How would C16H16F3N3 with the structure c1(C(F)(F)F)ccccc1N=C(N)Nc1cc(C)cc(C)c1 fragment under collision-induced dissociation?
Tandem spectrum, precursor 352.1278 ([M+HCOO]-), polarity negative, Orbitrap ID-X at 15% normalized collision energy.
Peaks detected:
44.9980 15
145.0771 32 C9H9N2-
160.0380 3
185.0332 8 C8H4F3N2-
306.1213 100 C16H15F3N3-
